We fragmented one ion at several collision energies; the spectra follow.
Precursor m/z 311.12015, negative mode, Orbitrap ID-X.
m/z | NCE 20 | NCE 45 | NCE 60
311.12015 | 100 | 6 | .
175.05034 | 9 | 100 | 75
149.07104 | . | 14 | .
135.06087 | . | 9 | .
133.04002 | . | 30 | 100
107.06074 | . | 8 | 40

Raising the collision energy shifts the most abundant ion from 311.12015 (C18H16FN2O2-) to 133.04002 (C7H5N2O-).
Selected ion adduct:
[M-H]-
Formula:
C18H17FN2O2
Assigned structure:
c1cc(F)ccc1C1(C(=O)Nc2cccc(NC(C)=O)c2)CC1
